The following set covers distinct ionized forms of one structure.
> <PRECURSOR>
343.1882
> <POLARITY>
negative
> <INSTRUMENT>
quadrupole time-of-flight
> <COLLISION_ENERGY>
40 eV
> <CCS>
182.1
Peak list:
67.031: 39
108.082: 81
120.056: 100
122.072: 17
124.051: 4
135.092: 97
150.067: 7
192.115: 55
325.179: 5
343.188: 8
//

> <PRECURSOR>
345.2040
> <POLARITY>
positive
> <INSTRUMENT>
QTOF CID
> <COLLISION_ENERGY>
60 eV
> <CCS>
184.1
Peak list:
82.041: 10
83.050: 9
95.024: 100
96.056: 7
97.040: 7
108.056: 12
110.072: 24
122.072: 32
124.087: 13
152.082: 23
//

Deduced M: 344.1955 from 343.1882 as [M-H]-; 344.1967 from 345.2040 as [M+H]+.
- Which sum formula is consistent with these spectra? C17H24N6O2
- Annotate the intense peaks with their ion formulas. from the [M+H]+ precursor, 152.082 C7H10N3O+, 124.087 C6H10N3+, 122.072 C6H8N3+, 110.072 C5H8N3+, 95.024 C4H3N2O+
- Translate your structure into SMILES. C1(Cn2nccc2C(=O)N(C)CC2OCCC2c2ncn[nH]2)CCC1
